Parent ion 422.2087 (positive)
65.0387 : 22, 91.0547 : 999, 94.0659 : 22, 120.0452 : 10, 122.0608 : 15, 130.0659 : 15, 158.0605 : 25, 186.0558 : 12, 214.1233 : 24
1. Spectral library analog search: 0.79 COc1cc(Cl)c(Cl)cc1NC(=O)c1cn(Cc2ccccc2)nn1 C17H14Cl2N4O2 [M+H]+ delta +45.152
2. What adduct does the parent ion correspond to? [M+H]+
3. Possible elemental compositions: C23H32ClNO4 (-1.3 ppm), C16H29ClFN7O3 (+2.3 ppm), C24H27N3O4 (+3.0 ppm); 112 CHNOPSFCl formulas within 10 ppm
4. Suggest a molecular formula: C24H27N3O4
5. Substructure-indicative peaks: 91.0547 = benzyl/tropylium
6. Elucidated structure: COC(=O)CNC(=O)c1cccc(NC(=O)C2C3CC2CN(Cc2ccccc2)C3)c1
7. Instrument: Bruker timsTOF Pro 2
8. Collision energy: 60 eV
9. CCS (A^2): 212.6
